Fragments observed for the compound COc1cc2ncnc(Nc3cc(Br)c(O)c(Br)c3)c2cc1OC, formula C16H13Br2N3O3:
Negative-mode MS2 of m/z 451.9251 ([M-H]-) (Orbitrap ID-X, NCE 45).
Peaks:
78.9183 : 100 <Br->
249.0530 : 4
313.9553 : 7
327.9709 : 2 <C14H7BrN3O2->
328.9792 : 4
341.9499 : 9
355.9651 : 2 <C15H7BrN3O3->
356.9730 : 2 <C15H8BrN3O3->
393.8816 : 8 <C13H6Br2N3O2->
421.8764 : 7 <C14H6Br2N3O3->
435.8918 : 7 <C15H8Br2N3O3->
436.8996 : 11 <C15H9Br2N3O3->
451.9226 : 3 <C16H12Br2N3O3->
